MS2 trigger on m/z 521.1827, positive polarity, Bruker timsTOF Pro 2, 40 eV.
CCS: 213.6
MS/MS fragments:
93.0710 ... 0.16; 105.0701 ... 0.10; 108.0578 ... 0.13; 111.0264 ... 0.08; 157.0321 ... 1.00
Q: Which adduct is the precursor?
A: [2M+H]+
Q: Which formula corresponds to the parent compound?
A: C15H16O2S
Q: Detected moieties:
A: benzene ring
Q: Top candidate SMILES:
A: c1(C)ccccc1S(=O)(=O)C(C)c1ccccc1
